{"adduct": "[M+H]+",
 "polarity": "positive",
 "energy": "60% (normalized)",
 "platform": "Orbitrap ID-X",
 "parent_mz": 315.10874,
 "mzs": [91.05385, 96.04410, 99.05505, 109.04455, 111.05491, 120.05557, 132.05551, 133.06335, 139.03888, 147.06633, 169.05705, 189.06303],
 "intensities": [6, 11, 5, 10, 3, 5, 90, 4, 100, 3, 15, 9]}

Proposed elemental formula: C15H14N4O4
Structure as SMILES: Cc1cc(=O)c(OCC(=O)NCc2nnc3ccccn23)co1
